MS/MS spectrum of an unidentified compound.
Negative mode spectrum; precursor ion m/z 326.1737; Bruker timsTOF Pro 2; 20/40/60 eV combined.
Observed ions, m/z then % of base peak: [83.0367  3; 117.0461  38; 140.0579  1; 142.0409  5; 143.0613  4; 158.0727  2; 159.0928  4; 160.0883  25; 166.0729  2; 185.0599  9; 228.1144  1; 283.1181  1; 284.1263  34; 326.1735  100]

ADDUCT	[M-H]-
NEUTRAL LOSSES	C3H6 (propene) to 284.1263
FORMULA	C16H21N7O
NAME	2-(3-amino-1H-1,2,4-triazol-1-yl)-N-{1-[1-(propan-2-yl)-1H-1,3-benzodiazol-2-yl]ethyl}acetamide
SMILES	CC(NC(=O)Cn1cnc(N)n1)c1nc2ccccc2n1C(C)C
